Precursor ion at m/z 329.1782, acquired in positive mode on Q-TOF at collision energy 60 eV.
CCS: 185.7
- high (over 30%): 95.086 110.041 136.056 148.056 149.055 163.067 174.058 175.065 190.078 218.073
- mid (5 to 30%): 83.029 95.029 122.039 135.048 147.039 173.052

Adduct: [M+H]+
Formula: C18H21FN4O
Groups: urea; benzene ring; pyrrolidine; pyrazole; aryl fluoride
Smiles: Cc1c(NC(=O)N2CC3CCCC3C2)cnn1-c1ccc(F)cc1
